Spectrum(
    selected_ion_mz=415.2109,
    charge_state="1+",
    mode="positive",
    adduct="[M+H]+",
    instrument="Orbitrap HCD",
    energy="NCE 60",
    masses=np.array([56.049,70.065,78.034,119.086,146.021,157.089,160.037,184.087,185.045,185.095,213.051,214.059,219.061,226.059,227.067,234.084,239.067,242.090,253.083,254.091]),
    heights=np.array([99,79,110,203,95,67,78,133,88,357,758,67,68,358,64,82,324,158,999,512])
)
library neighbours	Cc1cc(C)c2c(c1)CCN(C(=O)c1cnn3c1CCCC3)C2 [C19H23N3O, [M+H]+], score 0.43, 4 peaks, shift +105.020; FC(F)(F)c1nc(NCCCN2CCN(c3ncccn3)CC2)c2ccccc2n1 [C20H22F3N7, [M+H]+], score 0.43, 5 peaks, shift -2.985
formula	C23H25F3N4
precursor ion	C23H26F3N4+
smiles	FC(F)(F)c1c(CN2CCC(c3ccccc3)CC2)ccn2c(CC3CC3)nnc12
